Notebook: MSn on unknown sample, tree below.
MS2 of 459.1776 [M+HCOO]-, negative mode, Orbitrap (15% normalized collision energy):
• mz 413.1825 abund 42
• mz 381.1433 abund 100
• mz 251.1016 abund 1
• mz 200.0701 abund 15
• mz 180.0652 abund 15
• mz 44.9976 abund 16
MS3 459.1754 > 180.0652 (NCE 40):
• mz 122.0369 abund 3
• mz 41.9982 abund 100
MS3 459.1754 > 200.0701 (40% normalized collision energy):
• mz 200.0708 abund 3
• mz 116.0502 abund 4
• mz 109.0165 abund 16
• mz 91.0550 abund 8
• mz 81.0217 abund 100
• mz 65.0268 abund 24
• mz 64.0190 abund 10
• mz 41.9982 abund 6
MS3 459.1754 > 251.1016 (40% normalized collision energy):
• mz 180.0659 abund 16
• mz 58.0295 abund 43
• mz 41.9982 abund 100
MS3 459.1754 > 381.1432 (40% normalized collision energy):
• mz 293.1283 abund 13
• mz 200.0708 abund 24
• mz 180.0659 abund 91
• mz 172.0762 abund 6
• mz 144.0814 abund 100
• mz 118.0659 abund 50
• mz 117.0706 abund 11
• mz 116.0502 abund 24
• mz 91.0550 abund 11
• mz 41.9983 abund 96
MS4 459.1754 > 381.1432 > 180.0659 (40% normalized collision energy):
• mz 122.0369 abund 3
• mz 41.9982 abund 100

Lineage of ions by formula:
C23H27N2O8- -(C14H17NO5)-> C9H10NO3-
Question: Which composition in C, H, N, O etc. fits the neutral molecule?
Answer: C22H26N2O6
Question: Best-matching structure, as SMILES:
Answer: COC(=O)C(Cc1ccccc1)NC(=O)CCNC(=O)c1ccc(OC)c(OC)c1
